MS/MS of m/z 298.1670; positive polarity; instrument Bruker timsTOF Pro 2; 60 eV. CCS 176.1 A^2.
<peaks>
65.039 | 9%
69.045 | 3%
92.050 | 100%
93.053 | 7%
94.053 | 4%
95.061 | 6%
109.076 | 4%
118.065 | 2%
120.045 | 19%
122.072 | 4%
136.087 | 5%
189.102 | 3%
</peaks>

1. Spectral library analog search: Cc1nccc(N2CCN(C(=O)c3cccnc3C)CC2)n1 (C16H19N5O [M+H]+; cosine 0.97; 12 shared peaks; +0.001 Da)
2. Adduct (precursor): [M+H-H2O]+
3. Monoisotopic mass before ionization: 315.1695
4. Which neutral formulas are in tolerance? C16H21N5O2 (+2.4 ppm), C11H22ClN9 (+5.1 ppm), C11H19F2N9 (-9.1 ppm); 24 CHNOPSFCl formulas within 10 ppm
5. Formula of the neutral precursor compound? C16H21N5O2
6. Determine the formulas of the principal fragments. 189.102 C11H13N2O+, 136.087 C7H10N3+, 122.072 C6H8N3+, 120.045 C7H6NO+, 95.061 C5H7N2+, 94.053 C5H6N2+, 92.050 C6H6N+, 65.039 C5H5+
7. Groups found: amide; pyridine
8. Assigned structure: Cc1ccc(C(=O)N(C)CC2OCCC2c2ncn[nH]2)nc1C
